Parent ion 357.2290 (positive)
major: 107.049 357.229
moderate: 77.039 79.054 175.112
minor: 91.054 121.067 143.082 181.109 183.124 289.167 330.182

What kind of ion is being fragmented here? [M+H]+. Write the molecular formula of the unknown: C20H28N4O2. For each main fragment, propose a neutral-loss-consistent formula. 107.049 C7H7O+; 79.054 C6H7+; 77.039 C6H5+. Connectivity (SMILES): COC1CN(Cc2ccccc2OC2CCCC2)CC1c1cn(C)nn1. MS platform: Bruker timsTOF Pro 2. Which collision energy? 20/40/60 eV combined. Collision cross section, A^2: 185.5.
